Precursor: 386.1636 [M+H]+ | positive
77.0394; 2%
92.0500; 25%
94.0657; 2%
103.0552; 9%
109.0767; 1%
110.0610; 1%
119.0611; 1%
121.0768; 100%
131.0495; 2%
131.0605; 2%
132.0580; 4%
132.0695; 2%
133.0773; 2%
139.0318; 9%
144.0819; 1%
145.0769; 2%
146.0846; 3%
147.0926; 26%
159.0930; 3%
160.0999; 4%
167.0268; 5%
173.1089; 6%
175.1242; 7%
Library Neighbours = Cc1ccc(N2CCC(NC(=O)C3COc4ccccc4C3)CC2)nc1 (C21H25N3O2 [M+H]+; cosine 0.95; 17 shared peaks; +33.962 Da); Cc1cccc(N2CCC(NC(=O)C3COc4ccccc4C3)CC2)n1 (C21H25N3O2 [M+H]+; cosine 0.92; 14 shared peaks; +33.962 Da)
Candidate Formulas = C12H26ClFN7O2P (+1.3 ppm), C21H24ClN3O2 (+1.6 ppm), C11H22ClF2N9O2 (+2.6 ppm), C11H25ClFN9OS (-3.1 ppm); 83 CHNOPSFCl formulas within 10 ppm
Formula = C21H24ClN3O2
Fragments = 167.0268 C9H8ClO+; 160.0999 C10H12N2+; 139.0318 C8H8Cl+; 121.0768 C7H9N2+; 103.0552 C8H7+; 92.0500 C6H6N+
Groups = amide; benzene ring; pyridine; piperidine; aryl chloride
Name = 6-chloro-N-[1-(5-methylpyridin-2-yl)piperidin-4-yl]-3,4-dihydro-2H-1-benzopyran-3-carboxamide
Smiles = Cc1ccc(N2CCC(NC(=O)C3COc4ccc(Cl)cc4C3)CC2)nc1
Instrument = Bruker timsTOF Pro 2
Collision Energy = 60 eV
Ccs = 182.6
